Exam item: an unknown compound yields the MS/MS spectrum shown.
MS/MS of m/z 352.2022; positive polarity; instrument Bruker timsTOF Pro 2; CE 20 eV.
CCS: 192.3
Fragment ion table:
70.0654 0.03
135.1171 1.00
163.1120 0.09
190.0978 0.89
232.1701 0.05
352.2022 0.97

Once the [M+H]+ adduct is accounted for, M = 352.2022 - 1.0073 = 351.1949 Da.
Elemental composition C21H25N3O2 (+0.7 ppm, RDBE 11), picked from 31 formulas within 10 ppm.
Fragment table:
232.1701 C15H22NO+, loss of C6H4N2O
190.0978 C10H12N3O+, loss of C11H14O
163.1120 C11H15O+, loss of C10H11N3O
135.1171 C10H15+, loss of C11H11N3O2
Substructure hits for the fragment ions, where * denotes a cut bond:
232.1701 *C1CCN(C(=O)C2C3CC4CC(C3)CC2C4)C1
190.0978 *N1CCC(Oc2ccc(C#N)cn2)C1
163.1120 *C(=O)C1C2CC3CC(C2)CC1C3
135.1171 *C1C2CC3CC(C2)CC1C3
Our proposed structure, N#Cc1ccc(OC2CCN(C(=O)C3C4CC5CC(C4)CC3C5)C2)nc1, matches the formula C21H25N3O2.
